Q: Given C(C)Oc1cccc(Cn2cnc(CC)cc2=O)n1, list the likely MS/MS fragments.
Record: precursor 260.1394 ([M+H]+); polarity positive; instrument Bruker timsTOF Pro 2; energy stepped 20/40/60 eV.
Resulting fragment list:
77.0390/0.08, 80.0498/0.56, 81.0338/0.11, 91.0547/0.05, 93.0702/0.05, 98.0603/0.20, 108.0448/0.12, 108.0811/0.03, 135.0557/0.04, 136.0761/0.75, 232.1085/0.17, 260.1400/1.00
CCS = 160.3
